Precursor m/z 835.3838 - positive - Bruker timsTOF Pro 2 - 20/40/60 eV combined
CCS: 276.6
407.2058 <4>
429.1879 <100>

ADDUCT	[2M+Na]+
NEUTRAL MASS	406.1980
FORMULA	C21H25F3N4O
